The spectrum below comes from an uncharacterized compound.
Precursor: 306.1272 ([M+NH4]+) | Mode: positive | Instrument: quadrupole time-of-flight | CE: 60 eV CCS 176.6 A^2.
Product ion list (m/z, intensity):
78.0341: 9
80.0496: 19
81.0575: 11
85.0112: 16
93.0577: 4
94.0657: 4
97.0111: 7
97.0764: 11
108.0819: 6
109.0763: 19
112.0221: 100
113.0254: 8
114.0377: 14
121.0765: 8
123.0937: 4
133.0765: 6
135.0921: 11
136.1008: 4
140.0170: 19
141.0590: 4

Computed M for [M+NH4]+: 306.1272 - 18.0338 = 288.0934
Of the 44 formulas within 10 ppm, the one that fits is C15H16N2O2S (+0.4 ppm, RDBE 9).
Can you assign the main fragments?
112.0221 C5H6NS+, loss of C10H14N2O2
108.0819 C7H10N+, loss of C8H10N2O2S
94.0657 C6H8N+, loss of C9H12N2O2S
93.0577 C6H7N+, loss of C9H13N2O2S
81.0575 C5H7N+, loss of C10H13N2O2S
80.0496 C5H6N+, loss of C10H14N2O2S
78.0341 C5H4N+, loss of C10H16N2O2S
Note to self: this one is Cc1cc(O)ccc1NC(=O)CCSc1ccccn1, C15H16N2O2S.
